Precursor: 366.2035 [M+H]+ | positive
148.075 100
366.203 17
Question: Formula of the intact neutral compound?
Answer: C19H23N7O
Question: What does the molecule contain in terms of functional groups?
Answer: amide; aniline nitrogen; benzene ring; piperazine; pyrimidine
Question: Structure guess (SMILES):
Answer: Cc1cc(N2CCN(C(=O)c3ccc(N(C)C)cc3)CC2)nc2nncn12
Question: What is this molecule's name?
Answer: N,N-DIMETHYL-4-(4-{5-METHYL-[1,2,4]TRIAZOLO[4,3-A]PYRIMIDIN-7-YL}PIPERAZINE-1-CARBONYL)ANILINE
Question: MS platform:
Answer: Orbitrap ID-X
Question: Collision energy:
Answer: NCE 30
